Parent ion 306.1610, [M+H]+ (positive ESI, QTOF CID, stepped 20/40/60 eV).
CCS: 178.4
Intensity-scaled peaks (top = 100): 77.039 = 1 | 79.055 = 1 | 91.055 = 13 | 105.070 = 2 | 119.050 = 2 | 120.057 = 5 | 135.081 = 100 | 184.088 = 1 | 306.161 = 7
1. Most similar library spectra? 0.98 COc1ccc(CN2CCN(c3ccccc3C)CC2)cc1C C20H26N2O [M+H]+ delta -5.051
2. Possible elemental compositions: C19H19N3O (+3.0 ppm), C14H25FNO3P (-6.2 ppm), C10H22F3N3O4 (-8.2 ppm); 21 CHNOPSFCl formulas within 10 ppm
3. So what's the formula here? C19H19N3O
4. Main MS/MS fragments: 135.081 C9H11O+; 91.055 C7H7+
5. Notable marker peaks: 91.055 = benzyl/tropylium
6. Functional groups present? methoxy; benzene ring
7. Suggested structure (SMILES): COc1ccc(CNc2ccc(-c3ccccc3)nn2)cc1C
8. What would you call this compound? N-[(4-methoxy-3-methylphenyl)methyl]-6-phenylpyridazin-3-amine
